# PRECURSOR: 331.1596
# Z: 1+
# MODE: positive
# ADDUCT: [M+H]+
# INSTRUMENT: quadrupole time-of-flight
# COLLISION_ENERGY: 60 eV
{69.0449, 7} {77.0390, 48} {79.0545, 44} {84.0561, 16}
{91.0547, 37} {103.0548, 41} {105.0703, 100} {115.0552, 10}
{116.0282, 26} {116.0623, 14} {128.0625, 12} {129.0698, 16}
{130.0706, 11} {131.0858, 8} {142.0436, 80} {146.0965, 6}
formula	C17H22N4OS
smiles	C=CCN(CCc1ccccc1)C(=O)C(C)Sc1nncn1C
name	2-[(4-methyl-4H-1,2,4-triazol-3-yl)sulfanyl]-N-(2-phenylethyl)-N-(prop-2-en-1-yl)propanamide
